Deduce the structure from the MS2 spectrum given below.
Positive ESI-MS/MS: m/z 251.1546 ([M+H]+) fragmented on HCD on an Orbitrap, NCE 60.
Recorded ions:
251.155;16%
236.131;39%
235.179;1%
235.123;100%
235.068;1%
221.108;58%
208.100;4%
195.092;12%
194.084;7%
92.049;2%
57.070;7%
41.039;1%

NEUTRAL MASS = 250.1470
PRECURSOR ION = C17H19N2+
FRAGMENTS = 236.131 C16H16N2+, 235.123 C16H15N2+, 221.108 C15H13N2+, 195.092 C13H11N2+, 194.084 C13H10N2+
NEUTRAL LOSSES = CH3 (a methyl radical) to 236.131; C4H8 (butene) to 195.092
DIAGNOSTIC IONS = 57.070 = butyl cation
FORMULA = C17H18N2
RDBE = 10
CLASS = Phenylbenzimidazoles
GROUPS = benzene ring, imidazole
SMILES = CC(C)(C)c1ccc(-c2nc3ccccc3[nH]2)cc1
